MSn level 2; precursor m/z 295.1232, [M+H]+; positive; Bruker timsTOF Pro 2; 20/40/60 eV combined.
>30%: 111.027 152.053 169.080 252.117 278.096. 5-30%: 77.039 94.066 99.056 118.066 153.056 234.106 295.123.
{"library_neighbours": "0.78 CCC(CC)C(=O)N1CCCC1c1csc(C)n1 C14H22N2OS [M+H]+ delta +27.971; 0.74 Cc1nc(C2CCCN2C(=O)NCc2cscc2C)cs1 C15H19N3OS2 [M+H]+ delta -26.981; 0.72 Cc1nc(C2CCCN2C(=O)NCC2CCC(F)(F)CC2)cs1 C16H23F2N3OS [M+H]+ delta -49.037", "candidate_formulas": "C14H24Cl2O2 (+2.0 ppm), C13H18N4O2S (+3.0 ppm), C12H23ClN2O2S (-3.2 ppm); 32 CHNOPSFCl formulas within 10 ppm", "formula": "C13H18N4O2S", "fragments": "278.096 C13H16N3O2S+, 169.080 C8H13N2S+, 152.053 C8H10NS+", "groups": "amide; urea; pyrrolidine; thiazole", "smiles": "C1CC(c2csc(C)n2)N(C(=O)C2(NC(N)=O)CC2)C1"}
